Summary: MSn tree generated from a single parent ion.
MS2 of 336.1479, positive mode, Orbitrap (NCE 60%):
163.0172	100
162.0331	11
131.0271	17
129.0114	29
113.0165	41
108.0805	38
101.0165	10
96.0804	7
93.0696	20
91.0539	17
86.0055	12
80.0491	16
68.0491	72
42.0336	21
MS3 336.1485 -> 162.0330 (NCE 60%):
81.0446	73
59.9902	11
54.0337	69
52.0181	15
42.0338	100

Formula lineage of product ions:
C15H22N5O2S+ -(C11H14N2)-> C4H8N3O2S+
ADDUCT	[M+H]+
FORMULA	C15H21N5O2S
SMILES	Cc1cnn(C2CC3CCC(C2)N3S(=O)(=O)c2cn(C)cn2)c1
